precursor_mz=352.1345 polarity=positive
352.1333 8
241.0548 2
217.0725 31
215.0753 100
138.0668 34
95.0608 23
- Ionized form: [M+H]+
- Based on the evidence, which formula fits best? C16H19ClFN5O
- How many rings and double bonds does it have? 9
- Can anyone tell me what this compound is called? 4-(2-chloro-4-fluorophenyl)-N-[(3-methyl-1H-pyrazol-5-yl)methyl]piperazine-1-carboxamide
- Canonical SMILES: Cc1cc(CNC(=O)N2CCN(c3ccc(F)cc3Cl)CC2)n[nH]1
- Instrument: Bruker timsTOF Pro 2
- Collision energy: 20 eV
- CCS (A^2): 186.5
